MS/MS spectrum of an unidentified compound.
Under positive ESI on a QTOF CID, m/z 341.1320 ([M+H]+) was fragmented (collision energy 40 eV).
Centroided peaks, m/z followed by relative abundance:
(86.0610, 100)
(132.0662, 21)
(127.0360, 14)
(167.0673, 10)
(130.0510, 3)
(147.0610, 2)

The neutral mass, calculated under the [M+H]+ assumption, is 341.1320 - 1.0073 = 340.1247 Da.
Formula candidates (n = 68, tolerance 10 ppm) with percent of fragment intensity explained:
C11H16N8O5 +1.1 ppm, 100%
C14H15F3N6O -3.6 ppm, 100%
C16H18F2N2O4 +3.7 ppm, 100%
Fragments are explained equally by C16H18F2N2O4 and C11H16N8O5; identified formula C16H18F2N2O4 (+3.7 ppm, RDBE 8).
Peak-by-peak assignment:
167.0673 C10H9F2+, loss of C6H10N2O4
132.0662 C5H10NO3+, loss of C11H9F2NO
127.0360 C7H5F2+, loss of C9H14N2O4
86.0610 C4H8NO+, loss of C12H11F2NO3
Substructure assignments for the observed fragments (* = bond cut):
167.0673 *C1CC(c2cc(F)cc(F)c2)C1
132.0662 *N1CCOC(C(=O)O)C1
127.0360 *C(*)c1cc(F)cc(F)c1
86.0610 *C1CN(*)CCO1
Compound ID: 4-{[(1r,3r)-3-(3,5-difluorophenyl)cyclobutyl]carbamoyl}morpholine-2-carboxylic acid; molecular formula C16H18F2N2O4; SMILES O=C(O)C1CN(C(=O)NC2CC(c3cc(F)cc(F)c3)C2)CCO1
